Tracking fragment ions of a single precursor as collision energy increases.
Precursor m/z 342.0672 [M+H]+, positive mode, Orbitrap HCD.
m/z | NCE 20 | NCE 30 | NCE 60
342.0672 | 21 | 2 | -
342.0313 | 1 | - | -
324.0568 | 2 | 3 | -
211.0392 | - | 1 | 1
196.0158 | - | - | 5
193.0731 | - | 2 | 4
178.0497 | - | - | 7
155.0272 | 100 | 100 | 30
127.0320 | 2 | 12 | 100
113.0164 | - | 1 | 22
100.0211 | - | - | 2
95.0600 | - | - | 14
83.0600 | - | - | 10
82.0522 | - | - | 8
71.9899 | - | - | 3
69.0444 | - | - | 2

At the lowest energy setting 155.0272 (C6H7N2OS+) is the base peak; at the highest, 127.0320 (C5H7N2S+) is.
Key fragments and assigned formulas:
155.0272 C6H7N2OS+, 127.0320 C5H7N2S+, 113.0164 C4H5N2S+
Elemental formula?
C14H16ClN3O3S
Inferred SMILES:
COc1cc(OC)c(NC(=O)CSc2nccn2C)cc1Cl
